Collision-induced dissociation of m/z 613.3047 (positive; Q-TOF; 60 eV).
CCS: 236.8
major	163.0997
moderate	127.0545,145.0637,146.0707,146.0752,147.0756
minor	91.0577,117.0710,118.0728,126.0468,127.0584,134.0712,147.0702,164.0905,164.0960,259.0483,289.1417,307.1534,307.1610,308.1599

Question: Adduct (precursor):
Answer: [2M+H]+
Question: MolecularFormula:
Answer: C18H18N4O
Question: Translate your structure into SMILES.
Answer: O=C(NCCc1nnc2ccccn12)C1CC1c1ccccc1
